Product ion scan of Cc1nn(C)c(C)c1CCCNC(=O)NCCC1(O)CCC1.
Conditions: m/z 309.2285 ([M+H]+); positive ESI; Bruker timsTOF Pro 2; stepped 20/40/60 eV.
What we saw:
n	mz	Relative %	label
1	123.092	60	C7H11N2+
2	151.123	26	C9H15N2+
3	168.150	24	C9H18N3+
4	194.129	100	C10H16N3O+
5	211.156	32	C10H19N4O+
6	223.156	13	C11H19N4O+
7	291.219	48	C16H27N4O+
8	309.229	34	C16H29N4O2+
